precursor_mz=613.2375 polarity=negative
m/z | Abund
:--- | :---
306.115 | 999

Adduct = [2M-H]-
Formula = C16H18FNO4
Fragments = 306.115 C16H17FNO4-
Instrument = Bruker timsTOF Pro 2
Collision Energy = 20 eV
Ccs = 247.2
